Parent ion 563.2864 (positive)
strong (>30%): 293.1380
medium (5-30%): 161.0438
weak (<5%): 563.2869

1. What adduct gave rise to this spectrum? [2M+Na]+
2. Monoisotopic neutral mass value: 270.1481
3. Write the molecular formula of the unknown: C15H18N4O
4. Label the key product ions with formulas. 293.1380 C15H18N4NaO+; 161.0438 C5H6N4NaO+
5. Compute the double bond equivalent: 9
6. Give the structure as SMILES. Cn1cnc(C(=O)N2CC(C)(C)C2c2ccccc2)n1
7. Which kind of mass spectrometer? Bruker timsTOF Pro 2
8. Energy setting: 20/40/60 eV combined
9. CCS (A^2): 246.8
